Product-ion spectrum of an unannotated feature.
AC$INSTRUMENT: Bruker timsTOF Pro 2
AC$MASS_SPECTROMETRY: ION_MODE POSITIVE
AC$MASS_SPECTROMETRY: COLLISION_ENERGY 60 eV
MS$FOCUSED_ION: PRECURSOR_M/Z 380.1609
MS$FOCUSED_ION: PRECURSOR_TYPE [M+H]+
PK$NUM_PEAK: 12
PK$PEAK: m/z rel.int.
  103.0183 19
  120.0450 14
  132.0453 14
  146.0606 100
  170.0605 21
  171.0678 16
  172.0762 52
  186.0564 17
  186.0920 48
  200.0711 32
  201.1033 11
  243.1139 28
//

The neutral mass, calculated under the [M+H]+ assumption, is 380.1609 - 1.0073 = 379.1536 Da.
94 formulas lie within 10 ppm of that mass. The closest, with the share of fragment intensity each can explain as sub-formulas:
C14H21N9O2S -0.7 ppm, 100%
C21H21N3O4 +1.1 ppm, 100%
C18H22FN3O5 -1.9 ppm, 100%
Tie-break: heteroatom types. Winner C21H21N3O4 (+1.1 ppm, RDBE 13); runner-up C14H21N9O2S needs more element kinds.
The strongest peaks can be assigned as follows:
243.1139 C14H15N2O2+, loss of C7H7NO2
200.0711 C12H10NO2+, loss of C9H12N2O2
186.0920 C12H12NO+, loss of C9H10N2O3
172.0762 C11H10NO+, loss of C10H12N2O3
170.0605 C11H8NO+, loss of C10H14N2O3
146.0606 C9H8NO+, loss of C12H14N2O3
103.0183 C7H3O+, loss of C14H19N3O3
Output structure C(Oc1ccc(C(N)=O)cc1)C(=O)N1CCCC(c2nc3ccccc3o2)C1, formula C21H21N3O4.
